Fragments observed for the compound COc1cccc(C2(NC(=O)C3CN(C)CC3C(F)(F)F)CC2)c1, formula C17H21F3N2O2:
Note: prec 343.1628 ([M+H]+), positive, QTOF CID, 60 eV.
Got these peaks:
strong (>30%): 91.0552 109.0268 112.0568 115.0549 152.0691
medium (5-30%): 81.0586 82.0661 89.0207 103.0554 104.0628 107.0499 117.0702 121.0657 128.0634 130.0468 131.0496 132.0592 137.0215 150.0528 164.1077
CCS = 173.5
